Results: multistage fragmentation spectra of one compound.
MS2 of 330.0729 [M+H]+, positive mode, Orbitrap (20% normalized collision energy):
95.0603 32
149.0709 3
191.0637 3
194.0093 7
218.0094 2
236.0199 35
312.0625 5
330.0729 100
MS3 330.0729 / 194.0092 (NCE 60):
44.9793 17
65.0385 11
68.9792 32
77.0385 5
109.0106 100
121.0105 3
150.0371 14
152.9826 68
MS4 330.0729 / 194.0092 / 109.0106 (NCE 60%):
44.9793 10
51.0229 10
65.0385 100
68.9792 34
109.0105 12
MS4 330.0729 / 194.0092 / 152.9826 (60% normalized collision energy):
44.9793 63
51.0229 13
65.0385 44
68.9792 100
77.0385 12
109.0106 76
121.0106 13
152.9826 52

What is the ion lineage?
C16H16N3OS2+, minus C7H8N2O gives C9H8NS2+, minus C3H3NS gives C6H5S+
C16H16N3OS2+, minus C7H8N2O gives C9H8NS2+, minus C2H3N gives C7H5S2+
Anyone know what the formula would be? C16H15N3OS2
Resolved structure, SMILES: Cc1nc(-c2cccs2)c(CCC(=O)Nc2ccccn2)s1
